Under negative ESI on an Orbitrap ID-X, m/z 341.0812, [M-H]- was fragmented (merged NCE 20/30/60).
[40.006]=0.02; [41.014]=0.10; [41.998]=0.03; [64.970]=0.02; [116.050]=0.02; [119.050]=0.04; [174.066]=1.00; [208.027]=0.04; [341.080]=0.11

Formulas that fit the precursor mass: C17H15ClN4O2 (+0.4 ppm), C13H20ClFO7 (+0.9 ppm), C14H15F5O4 (-1.7 ppm), C13H16FN4O4P (-2.5 ppm), C15H20ClN2O3P (-4.5 ppm); 51 CHNOPSFCl formulas within 5 ppm
Provide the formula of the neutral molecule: C17H15ClN4O2
Fragmentation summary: 119.050 C8H7O-; 41.014 CHN2-
Structural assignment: c1cc(Cl)ccc1CNC(=O)Nc1nnc(Cc2ccccc2)o1
